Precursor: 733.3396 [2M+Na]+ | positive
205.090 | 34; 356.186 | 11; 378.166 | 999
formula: C17H21N7O2
fragments: 378.166 C17H21N7NaO2+
instrument: Bruker timsTOF Pro 2
collision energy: 20/40/60 eV combined
ccs: 262.6
